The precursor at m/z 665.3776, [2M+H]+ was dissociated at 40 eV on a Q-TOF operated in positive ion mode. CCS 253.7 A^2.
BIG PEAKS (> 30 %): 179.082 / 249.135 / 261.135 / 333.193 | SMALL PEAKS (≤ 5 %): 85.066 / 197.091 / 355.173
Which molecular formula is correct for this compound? C17H24N4O3. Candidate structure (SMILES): CC1Cc2c(C(=O)N(CCC#N)C3CCOCC3)n[nH]c2C(C)O1.
